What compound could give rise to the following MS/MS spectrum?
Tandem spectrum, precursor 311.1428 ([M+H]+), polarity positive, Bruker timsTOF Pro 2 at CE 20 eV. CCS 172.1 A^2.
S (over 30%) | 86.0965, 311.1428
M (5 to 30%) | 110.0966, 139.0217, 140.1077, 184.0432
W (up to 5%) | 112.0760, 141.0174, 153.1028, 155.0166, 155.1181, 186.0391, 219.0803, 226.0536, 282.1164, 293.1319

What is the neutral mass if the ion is [M+H]+? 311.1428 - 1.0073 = 310.1355 Da.
Got 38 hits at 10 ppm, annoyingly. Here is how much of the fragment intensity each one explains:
C15H22N2O3S +1.3 ppm, 98%
C9H23N6O2PS +4.6 ppm, 98%
C8H19FN8O2S +6.3 ppm, 96%
Parsimony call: C15H22N2O3S (+1.3 ppm, RDBE 6) beats C9H23N6O2PS, which covers the fragments equally but needs more heteroatom kinds.
Candidate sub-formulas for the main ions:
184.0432 C8H10NO2S+, loss of C7H13NO
155.1181 C8H15N2O+, loss of C7H8O2S
155.0166 C7H7O2S+, loss of C8H16N2O
140.1077 C8H14NO+, loss of C7H9NO2S
139.0217 C7H7OS+, loss of C8H16N2O2
110.0966 C7H12N+, loss of C8H11NO3S
86.0965 C5H12N+, loss of C10H11NO3S
Assign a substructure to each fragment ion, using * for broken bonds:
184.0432 *CNS(=O)(=O)c1ccc(C)cc1
155.1181 *NCCC(=O)N1CCCCC1
155.0166 *S(=O)(=O)c1ccc(C)cc1
140.1077 *CCC(=O)N1CCCCC1
Result: 4-methyl-N-[3-oxo-3-(piperidin-1-yl)propyl]benzene-1-sulfonamide | C15H22N2O3S | Cc1ccc(S(=O)(=O)NCCC(=O)N2CCCCC2)cc1
